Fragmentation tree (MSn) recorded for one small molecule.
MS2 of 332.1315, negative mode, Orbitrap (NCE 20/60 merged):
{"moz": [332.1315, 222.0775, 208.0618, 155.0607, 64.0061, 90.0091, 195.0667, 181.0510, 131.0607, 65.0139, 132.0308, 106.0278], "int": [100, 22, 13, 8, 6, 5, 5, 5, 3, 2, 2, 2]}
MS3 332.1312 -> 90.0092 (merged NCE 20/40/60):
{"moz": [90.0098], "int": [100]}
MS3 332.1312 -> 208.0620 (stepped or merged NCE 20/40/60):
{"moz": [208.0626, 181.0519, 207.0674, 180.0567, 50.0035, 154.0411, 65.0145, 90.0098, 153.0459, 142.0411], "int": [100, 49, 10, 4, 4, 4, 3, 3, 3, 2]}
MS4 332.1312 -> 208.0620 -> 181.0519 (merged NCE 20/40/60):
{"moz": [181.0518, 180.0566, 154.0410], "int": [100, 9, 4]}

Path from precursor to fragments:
C19H15FN5- -(C8H9F)-> C11H6N5- -(CHN)-> C10H5N4-
ADDUCT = [M-H]-
FORMULA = C19H16FN5
SMILES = c1cc(F)ccc1CNc1ncnc2c1cnn2-c1ccccc1C
